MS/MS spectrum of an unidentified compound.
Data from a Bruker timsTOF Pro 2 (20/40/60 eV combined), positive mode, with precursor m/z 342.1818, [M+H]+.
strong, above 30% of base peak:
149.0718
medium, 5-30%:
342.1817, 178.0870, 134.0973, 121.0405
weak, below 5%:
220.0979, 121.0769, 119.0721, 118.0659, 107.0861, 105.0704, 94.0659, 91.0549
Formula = C19H23N3O3
Groups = ester, amide, methoxy, benzene ring, pyrazole
Smiles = C1CCn2ncc(C(=O)N(CCC(=O)OC)c3ccccc3C)c2C1
